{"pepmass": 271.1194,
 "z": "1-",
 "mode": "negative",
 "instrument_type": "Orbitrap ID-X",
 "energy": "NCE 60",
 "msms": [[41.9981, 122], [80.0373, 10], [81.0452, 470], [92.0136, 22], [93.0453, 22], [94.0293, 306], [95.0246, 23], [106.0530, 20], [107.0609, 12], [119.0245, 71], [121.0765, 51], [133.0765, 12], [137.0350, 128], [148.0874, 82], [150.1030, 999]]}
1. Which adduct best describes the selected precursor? [M-H]-
2. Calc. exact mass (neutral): 272.1273
3. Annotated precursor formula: C14H15N4O2-
4. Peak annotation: 150.1030 C8H12N3-; 137.0350 C6H5N2O2-; 94.0293 C5H4NO-; 81.0452 C4H5N2-; 41.9981 CNO-
5. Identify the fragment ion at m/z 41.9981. CNO-
6. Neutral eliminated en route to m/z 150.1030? C6H3NO2
7. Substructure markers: 41.9981 = cyanate
8. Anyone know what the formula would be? C14H16N4O2
9. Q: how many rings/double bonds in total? 9
10. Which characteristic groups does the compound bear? amide; pyridine; piperidine; pyrazole
11. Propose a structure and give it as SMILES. O=C(c1ccc[nH]c1=O)N1CCCC(c2ccn[nH]2)C1
